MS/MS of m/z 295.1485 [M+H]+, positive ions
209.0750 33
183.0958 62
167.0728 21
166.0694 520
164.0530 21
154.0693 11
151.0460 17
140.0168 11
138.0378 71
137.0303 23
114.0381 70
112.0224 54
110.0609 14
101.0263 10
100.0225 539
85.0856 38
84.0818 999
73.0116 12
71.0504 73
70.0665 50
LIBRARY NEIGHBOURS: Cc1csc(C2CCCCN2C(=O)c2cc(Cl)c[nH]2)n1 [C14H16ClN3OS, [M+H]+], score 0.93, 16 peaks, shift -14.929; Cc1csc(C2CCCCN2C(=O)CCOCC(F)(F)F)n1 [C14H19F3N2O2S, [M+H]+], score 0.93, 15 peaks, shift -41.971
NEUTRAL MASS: 294.1402
CANDIDATE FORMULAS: C13H27O3PS (-2.1 ppm), C15H22N2O2S (+3.5 ppm), C12H26N2O2S2 (-8.0 ppm), C16H23O3P (+9.3 ppm), C12H18N6O3 (-9.6 ppm); 25 CHNOPSFCl formulas within 10 ppm
FORMULA: C15H22N2O2S
RDBE: 6
SMILES: Cc1csc(C2CCCCN2C(=O)CC2CCCO2)n1
NAME: 1-[2-(4-methyl-1,3-thiazol-2-yl)piperidin-1-yl]-2-(oxolan-2-yl)ethan-1-one
INSTRUMENT: Bruker timsTOF Pro 2
COLLISION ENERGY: 40 eV
CCS: 163.2
